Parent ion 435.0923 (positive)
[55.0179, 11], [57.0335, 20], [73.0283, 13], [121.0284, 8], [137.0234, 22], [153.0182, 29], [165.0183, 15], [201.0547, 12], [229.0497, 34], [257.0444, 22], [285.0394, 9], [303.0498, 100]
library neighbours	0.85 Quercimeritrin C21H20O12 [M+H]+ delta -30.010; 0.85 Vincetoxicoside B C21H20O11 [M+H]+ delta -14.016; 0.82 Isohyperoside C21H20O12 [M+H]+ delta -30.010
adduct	[M+H]+
formula	C20H18O11
diagnostic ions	153.0182 = flavonoid A-ring RDA ion (1,3A+)
class	Flavonoids / Flavonoid glycosides
np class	Shikimates and Phenylpropanoids / Flavonoids
smiles	O=c1c(OC2OC(CO)C(O)C2O)c(-c2ccc(O)c(O)c2)oc2cc(O)cc(O)c12
name	Avicularin
instrument	Orbitrap ID-X
collision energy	NCE 60
